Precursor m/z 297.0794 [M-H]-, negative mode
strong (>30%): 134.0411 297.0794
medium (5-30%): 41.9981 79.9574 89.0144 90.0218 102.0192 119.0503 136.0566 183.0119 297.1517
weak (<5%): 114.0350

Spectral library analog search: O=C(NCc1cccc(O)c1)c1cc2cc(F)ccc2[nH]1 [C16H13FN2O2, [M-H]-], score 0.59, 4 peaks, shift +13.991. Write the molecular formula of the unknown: C15H11FN4O2. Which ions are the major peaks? 136.0566 C8H7FN-; 134.0411 C8H5FN-; 114.0350 C8H4N-; 41.9981 CNO-. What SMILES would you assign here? O=C(c1ccc2n[nH]c(=O)n2c1)N1CCc2cc(F)ccc21. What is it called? 6-(5-fluoro-2,3-dihydro-1H-indole-1-carbonyl)-2H,3H-[1,2,4]triazolo[4,3-a]pyridin-3-one. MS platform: Orbitrap ID-X, MSn scans merged into one pseudo-MS2. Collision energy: merged NCE 20/40/45/60.
